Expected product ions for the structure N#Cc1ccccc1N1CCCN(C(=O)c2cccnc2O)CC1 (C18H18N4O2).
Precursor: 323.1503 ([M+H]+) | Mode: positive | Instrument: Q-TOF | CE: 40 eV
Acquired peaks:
122.0240: 999 C6H4NO2+
202.1344: 345 C12H16N3+
94.0290: 164 C5H4NO+
159.0920: 107 C10H11N2+
174.1034: 84 C10H12N3+
145.0765: 71 C9H9N2+
131.0605: 42 C8H7N2+
177.0660: 33 C9H9N2O2+
185.1077: 30 C12H13N2+
205.0976: 24 C11H13N2O2+
165.0649: 21 C8H9N2O2+
CCS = 170.8
